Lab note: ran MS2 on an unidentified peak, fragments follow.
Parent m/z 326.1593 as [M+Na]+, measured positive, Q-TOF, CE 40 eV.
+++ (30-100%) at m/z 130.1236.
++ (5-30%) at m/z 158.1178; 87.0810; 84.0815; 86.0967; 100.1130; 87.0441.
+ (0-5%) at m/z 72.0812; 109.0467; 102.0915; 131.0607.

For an [M+Na]+ ion, the uncharged species has mass 326.1593 - 22.9892 = 303.1701 Da.
14 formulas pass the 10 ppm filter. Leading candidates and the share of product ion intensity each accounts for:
C15H21N5O2 +1.8 ppm, 100%
C12H22FN5O3 -1.9 ppm, 98%
C13H26N3O3P -3.6 ppm, 98%
Result: C15H21N5O2 (+1.8 ppm, RDBE 8). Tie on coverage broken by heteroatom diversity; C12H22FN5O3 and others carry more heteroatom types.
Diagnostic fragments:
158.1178 C8H16NO2+, loss of C7H5N4Na
130.1236 C7H16NO+, loss of C8H5N4NaO
100.1130 C6H14N+, loss of C9H7N4NaO2
87.0810 C5H11O+, loss of C10H10N5NaO
87.0441 C4H7O2+, loss of C11H14N5Na
86.0967 C5H12N+, loss of C10H9N4NaO2
84.0815 C5H10N+, loss of C10H11N4NaO2
72.0812 C4H10N+, loss of C11H11N4NaO2
Structure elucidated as CCOC(=O)C(C)(C)N(C)Cc1nnnn1-c1ccccc1; its formula is C15H21N5O2.
